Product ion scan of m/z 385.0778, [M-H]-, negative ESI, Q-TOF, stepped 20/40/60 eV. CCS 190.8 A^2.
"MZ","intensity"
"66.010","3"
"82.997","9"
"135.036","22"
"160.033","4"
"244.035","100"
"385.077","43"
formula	C18H15FN4O3S
rdbe	13
smiles	O=C(O)C1CCCN1C(=O)c1nc(-c2cccs2)n(-c2cccc(F)c2)n1
